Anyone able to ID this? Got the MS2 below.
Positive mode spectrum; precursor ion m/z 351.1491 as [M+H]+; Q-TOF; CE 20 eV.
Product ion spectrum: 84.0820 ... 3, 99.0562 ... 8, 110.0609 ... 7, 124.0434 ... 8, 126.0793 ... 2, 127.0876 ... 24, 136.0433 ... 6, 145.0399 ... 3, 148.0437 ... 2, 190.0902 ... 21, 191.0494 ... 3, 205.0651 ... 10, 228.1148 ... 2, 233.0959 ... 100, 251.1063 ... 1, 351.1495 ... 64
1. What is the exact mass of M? 350.1413
2. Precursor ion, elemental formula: C16H23N4O3S+
3. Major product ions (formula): 190.0902 C8H16NO2S+; 136.0433 C4H10NO2S+; 124.0434 C3H10NO2S+; 84.0820 C5H10N+
4. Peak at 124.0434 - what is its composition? C3H10NO2S+
5. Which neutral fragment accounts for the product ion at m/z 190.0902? C8H7N3O
6. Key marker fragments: 84.0820 = tetrahydropyridinium (piperidine type)
7. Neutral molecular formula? C16H22N4O3S
8. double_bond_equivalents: 8
9. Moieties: aniline nitrogen; sulfonamide; benzene ring; piperidine
10. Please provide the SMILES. c1(-c2ccccc2)noc(N2CCC(NS(=O)(=O)CCC)CC2)n1
11. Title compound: N-[1-(3-phenyl-1,2,4-oxadiazol-5-yl)piperidin-4-yl]propane-1-sulfonamide
